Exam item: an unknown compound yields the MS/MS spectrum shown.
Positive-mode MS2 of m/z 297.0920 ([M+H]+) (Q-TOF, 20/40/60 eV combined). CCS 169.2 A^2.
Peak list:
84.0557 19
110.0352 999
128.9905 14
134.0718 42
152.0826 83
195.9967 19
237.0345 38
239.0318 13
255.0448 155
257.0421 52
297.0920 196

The [M+H]+ assignment implies a neutral mass of 297.0920 - 1.0073 = 296.0847 Da.
Considering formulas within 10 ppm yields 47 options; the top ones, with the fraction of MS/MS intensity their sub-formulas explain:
C8H11F3N6O3 +0.8 ppm, 95%
C9H15F2N4O3P -0.9 ppm, 95%
C10H17FN2O5S +1.7 ppm, 95%
C13H14ClFN4O +2.4 ppm, 95%
C12H14FN4O2P +3.0 ppm, 95%
Peak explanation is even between C13H14ClFN4O and C8H11F3N6O3. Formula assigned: C13H14ClFN4O (+2.4 ppm, RDBE 8).
Which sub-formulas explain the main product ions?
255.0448 C10H9ClFN4O+, loss of propene (C3H6)
237.0345 C10H7ClFN4+, loss of C3H8O
152.0826 C7H10N3O+, loss of C6H5ClFN
134.0718 C7H8N3+, loss of C6H7ClFNO
110.0352 C4H4N3O+, loss of C9H11ClFN
Here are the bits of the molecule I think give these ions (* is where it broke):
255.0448 *n1ncc(C(=O)Nc2ccc(F)c(Cl)c2)c1N
152.0826 *C(=O)c1cnn(C(C)C)c1N
110.0352 *C(=O)c1cnn(*)c1N
Formula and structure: C13H14ClFN4O; n1(C(C)C)ncc(C(=O)Nc2ccc(F)c(Cl)c2)c1N
